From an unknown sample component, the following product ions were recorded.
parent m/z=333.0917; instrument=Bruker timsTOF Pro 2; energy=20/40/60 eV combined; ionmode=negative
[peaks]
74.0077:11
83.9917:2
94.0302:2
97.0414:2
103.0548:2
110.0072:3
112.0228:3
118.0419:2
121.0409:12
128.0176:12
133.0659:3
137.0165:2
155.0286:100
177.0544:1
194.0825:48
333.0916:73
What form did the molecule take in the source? [M-H]-
Composition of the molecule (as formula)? C16H18N2O4S
What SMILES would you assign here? COc1ccc(C(CC(=O)O)NC(=O)CCc2nccs2)cc1
